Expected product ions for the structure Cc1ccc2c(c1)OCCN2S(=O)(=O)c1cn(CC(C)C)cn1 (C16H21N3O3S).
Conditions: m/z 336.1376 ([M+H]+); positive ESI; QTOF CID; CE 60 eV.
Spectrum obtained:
[77.0392, 4] <C6H5+>;[79.0548, 3] <C6H7+>;[93.0578, 3] <C6H7N+>;[106.0658, 5] <C7H8N+>;[107.0499, 10] <C7H7O+>;[120.0814, 8] <C8H10N+>;[121.0653, 2] <C8H9O+>;[134.0607, 100] <C8H8NO+>;[148.0766, 20] <C9H10NO+>;[149.0842, 41] <C9H11NO+>
